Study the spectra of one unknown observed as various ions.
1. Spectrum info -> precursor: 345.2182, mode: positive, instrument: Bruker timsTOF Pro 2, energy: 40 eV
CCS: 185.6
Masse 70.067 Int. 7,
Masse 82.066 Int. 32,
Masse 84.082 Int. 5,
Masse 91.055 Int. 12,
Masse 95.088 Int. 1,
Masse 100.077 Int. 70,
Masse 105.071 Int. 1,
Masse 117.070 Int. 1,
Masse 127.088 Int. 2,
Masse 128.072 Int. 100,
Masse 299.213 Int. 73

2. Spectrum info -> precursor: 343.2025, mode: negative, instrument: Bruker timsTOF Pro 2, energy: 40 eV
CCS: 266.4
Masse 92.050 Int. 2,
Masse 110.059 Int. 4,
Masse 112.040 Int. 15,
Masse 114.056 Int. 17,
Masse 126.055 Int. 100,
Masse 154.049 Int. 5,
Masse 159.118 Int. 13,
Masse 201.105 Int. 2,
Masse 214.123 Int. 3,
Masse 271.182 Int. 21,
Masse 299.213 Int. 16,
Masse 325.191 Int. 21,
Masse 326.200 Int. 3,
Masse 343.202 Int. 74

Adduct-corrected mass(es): 344.2109 from 345.2182 as [M+H]+, 344.2098 from 343.2025 as [M-H]-.
Question: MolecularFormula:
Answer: C20H28N2O3
Question: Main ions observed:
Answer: from the [M-H]- precursor, 325.191 C20H25N2O2-; 299.213 C19H27N2O-; 271.182 C17H23N2O-; 126.055 C6H8NO2-; 114.056 C5H8NO2-
Question: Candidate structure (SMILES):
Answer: O=C(CN1CCCC1C(=O)O)NCC1(c2ccccc2)CCCCC1
